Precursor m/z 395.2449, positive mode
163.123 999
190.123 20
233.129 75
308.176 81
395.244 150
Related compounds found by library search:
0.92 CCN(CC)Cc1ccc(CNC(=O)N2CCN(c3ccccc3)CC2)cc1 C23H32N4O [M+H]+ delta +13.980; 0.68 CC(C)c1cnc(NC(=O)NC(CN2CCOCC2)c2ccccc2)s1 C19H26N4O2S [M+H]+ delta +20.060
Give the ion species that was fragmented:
[M+H]+
Candidate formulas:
C23H30N4O2 (+1.9 ppm), C23H38OS2 (+3.1 ppm), C19H38O6S (-3.3 ppm), C21H40Cl2O2 (-7.4 ppm); 45 CHNOPSFCl formulas within 10 ppm
Provide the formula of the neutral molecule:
C23H30N4O2
Which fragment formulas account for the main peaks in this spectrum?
308.176 C19H22N3O+; 233.129 C13H17N2O2+; 163.123 C10H15N2+
Parent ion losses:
C4H9NO (morpholine) to 308.176
Connectivity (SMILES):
O=C(NCc1ccc(CN2CCOCC2)cc1)N1CCN(c2ccccc2)CC1
Instrument:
Bruker timsTOF Pro 2
Which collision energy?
20 eV
Collision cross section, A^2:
190.4
